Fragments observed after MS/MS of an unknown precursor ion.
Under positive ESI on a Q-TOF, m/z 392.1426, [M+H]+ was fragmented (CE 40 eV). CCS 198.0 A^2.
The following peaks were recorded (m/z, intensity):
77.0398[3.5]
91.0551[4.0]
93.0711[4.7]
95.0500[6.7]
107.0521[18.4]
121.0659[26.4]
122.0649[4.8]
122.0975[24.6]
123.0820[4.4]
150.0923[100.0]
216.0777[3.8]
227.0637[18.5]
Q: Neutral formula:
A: C19H19F2N3O4
Q: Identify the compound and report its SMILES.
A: o1ccc2c1CCCN(Cc1nc(-c3ccc(OC(F)F)c(OC)c3)no1)C2
